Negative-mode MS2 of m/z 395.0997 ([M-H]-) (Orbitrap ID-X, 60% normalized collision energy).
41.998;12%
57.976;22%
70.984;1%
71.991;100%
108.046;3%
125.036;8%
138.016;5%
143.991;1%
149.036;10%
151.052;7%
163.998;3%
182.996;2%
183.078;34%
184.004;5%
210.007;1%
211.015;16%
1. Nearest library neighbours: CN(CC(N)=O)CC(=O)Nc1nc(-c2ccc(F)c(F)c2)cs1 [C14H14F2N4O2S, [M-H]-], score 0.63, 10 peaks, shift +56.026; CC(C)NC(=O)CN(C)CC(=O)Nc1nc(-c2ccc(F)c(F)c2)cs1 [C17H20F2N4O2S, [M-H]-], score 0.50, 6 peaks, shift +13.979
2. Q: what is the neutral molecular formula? C17H18F2N4O3S
3. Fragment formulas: 183.078 C8H11N2O3-, 149.036 C7H5N2O2-, 41.998 CNO-
4. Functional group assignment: amide; methoxy; tertiary amine; benzene ring; pyrrolidine; thiazole; aryl fluoride
5. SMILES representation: c1c(-c2csc(NC(=O)CN3CC(OC)CC3C(N)=O)n2)ccc(F)c1F
